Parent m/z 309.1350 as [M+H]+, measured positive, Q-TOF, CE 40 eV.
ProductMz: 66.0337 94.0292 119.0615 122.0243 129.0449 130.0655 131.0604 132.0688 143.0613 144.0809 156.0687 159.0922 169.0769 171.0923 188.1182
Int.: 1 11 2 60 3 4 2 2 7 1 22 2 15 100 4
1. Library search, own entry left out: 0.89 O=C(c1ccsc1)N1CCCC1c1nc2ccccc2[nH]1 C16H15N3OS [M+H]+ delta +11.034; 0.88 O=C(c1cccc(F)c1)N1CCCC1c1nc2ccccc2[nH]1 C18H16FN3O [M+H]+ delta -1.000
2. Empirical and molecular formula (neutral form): C17H16N4O2
3. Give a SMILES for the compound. O=C(NCc1nc2ccccc2n1C1CC1)c1ccc(O)nc1
